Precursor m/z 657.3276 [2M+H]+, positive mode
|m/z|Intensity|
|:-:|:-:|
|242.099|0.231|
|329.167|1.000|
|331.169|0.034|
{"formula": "C19H21FN2O2", "rdbe": "10", "instrument": "Bruker timsTOF Pro 2", "collision_energy": "40 eV", "ccs": "246.2"}
